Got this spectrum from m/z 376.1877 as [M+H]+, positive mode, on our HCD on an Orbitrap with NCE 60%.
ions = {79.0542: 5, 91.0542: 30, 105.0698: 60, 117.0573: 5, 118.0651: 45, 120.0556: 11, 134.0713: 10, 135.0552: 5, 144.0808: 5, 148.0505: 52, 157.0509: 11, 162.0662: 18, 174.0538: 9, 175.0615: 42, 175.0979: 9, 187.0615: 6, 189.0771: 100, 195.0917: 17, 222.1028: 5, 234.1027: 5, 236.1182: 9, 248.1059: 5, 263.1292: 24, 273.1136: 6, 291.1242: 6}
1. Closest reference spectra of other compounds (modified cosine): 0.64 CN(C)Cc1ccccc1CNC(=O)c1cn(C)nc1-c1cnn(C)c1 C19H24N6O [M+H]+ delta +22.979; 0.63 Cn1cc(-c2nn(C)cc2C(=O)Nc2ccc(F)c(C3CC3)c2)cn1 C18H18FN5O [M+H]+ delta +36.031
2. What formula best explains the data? C20H21N7O
3. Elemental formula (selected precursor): C20H22N7O+
4. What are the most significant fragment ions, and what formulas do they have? 189.0771 C9H9N4O+, 118.0651 C8H8N+, 105.0698 C8H9+
5. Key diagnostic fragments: 91.0542 = benzyl/tropylium
6. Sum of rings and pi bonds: 14
7. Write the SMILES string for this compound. Cn1cc(-c2nn(C)cc2C(=O)NCc2cccc(Cn3cccn3)c2)cn1
